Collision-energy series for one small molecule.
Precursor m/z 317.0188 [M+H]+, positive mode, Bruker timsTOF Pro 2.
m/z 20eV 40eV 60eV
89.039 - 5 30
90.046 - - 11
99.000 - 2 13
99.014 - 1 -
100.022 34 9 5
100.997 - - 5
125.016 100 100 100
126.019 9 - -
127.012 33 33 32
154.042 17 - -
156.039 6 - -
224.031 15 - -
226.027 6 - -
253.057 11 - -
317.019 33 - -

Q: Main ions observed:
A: 125.016 C7H6Cl+, 100.022 C4H6NS+, 90.046 C7H6+, 89.039 C7H5+
Q: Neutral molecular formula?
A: C12H13ClN2O2S2
Q: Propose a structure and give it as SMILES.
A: O=S(=O)(Cc1ccccc1Cl)NCCc1nccs1
